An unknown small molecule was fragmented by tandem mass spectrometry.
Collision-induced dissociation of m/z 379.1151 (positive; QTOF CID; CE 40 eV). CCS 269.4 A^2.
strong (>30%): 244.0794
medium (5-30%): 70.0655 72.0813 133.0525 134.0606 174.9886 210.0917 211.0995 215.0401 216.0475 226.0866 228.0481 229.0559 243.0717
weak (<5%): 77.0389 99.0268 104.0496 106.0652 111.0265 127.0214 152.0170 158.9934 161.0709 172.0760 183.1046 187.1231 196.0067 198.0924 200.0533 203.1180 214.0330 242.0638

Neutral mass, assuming [M+H]+: 379.1151 - 1.0073 = 378.1078 Da.
Accurate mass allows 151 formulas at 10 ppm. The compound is C18H22N2O3S2 (+1.7 ppm, 9 rings plus double bonds).
MS2 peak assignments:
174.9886 C6H7O2S2+, loss of C12H16N2O
134.0606 C8H8NO+, loss of C10H15NO2S2
133.0525 C8H7NO+, loss of C10H16NO2S2
106.0652 C7H8N+, loss of C11H15NO3S2
99.0268 C5H7S+, loss of C13H16N2O3S
72.0813 C4H10N+, loss of C14H13NO3S2
70.0655 C4H8N+, loss of C14H15NO3S2; pyrrolinium (proline/pyrrolidine immonium)
Annotated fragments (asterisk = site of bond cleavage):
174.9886 *S(=O)(=O)c1ccc(CC)s1
134.0606 *Nc1cccc(C)c1C(*)=O
133.0525 *Nc1cccc(C)c1C(*)=O
106.0652 *Nc1cccc(C)c1*
The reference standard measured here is 5-ethyl-N-[3-methyl-2-(pyrrolidine-1-carbonyl)phenyl]thiophene-2-sulfonamide, C18H22N2O3S2, CCc1ccc(S(=O)(=O)Nc2cccc(C)c2C(=O)N2CCCC2)s1.
